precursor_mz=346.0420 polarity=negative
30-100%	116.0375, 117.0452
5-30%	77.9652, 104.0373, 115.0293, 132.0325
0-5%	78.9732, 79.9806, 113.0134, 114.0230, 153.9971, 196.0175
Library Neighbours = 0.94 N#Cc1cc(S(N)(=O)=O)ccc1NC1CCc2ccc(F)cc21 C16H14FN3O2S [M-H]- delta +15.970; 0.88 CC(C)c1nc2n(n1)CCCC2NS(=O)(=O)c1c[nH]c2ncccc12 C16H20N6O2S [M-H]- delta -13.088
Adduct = [M-H]-
Candidate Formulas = C16H14ClN3O2S (-0.7 ppm), C11H15Cl2N7S (+1.7 ppm), C12H17Cl2F2NO4 (-2.9 ppm), C9H17Cl2FN5O2P (+3.4 ppm), C19H7F2N3O2 (-3.9 ppm); 109 CHNOPSFCl formulas within 10 ppm
Formula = C16H14ClN3O2S
Fragments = 117.0452 C7H5N2-, 116.0375 C7H4N2-, 115.0293 C7H3N2-, 79.9806 H2NO2S-, 77.9652 NO2S-
Groups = aniline nitrogen; nitrile; sulfonamide; benzene ring; aryl chloride
Smiles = N#Cc1cc(S(N)(=O)=O)ccc1NC1CCc2cc(Cl)ccc21
Instrument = Bruker timsTOF Pro 2
Collision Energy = 60 eV
Ccs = 183.1
